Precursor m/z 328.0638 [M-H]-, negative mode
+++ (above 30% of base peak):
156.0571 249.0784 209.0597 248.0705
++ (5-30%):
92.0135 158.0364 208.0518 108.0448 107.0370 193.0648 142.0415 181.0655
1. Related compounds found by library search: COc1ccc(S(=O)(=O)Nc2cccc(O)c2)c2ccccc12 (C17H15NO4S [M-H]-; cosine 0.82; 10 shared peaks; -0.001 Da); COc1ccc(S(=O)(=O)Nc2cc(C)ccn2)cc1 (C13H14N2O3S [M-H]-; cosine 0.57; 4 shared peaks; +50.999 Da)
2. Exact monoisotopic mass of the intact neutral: 329.0722
3. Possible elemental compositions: C11H16N5O3PS (-0.2 ppm), C13H8F5N5 (+3.3 ppm), C11H20ClNO6S (+3.3 ppm), C17H15NO4S (-3.4 ppm); 40 CHNOPSFCl formulas within 5 ppm
4. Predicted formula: C17H15NO4S
5. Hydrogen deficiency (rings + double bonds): 11
6. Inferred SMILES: c1cc(OC)cc2ccc(S(=O)(=O)Nc3cccc(O)c3)cc12
7. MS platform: Orbitrap ID-X
8. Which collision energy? NCE 60
